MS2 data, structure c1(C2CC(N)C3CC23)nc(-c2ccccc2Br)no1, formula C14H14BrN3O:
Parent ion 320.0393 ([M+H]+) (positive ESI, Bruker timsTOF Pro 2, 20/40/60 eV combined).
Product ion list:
Dominant (above 30% of base peak): 320.0402 [C14H15BrN3O+] 303.0135 [C14H12BrN2O+] 222.9510 [C8H4BrN2O+] 196.9717 [C7H6BrN2+] 154.9500 [C6H4Br+] 79.0553 [C6H7+] 77.0396 [C6H5+]. Intermediate (5-30%): 275.0184 [C13H12BrN2+] 224.0950 [C14H12N2O+] 194.9558 [C7H4BrN2+] 181.9605 169.9608 124.0766 118.0535 [C7H6N2+] 107.0497.
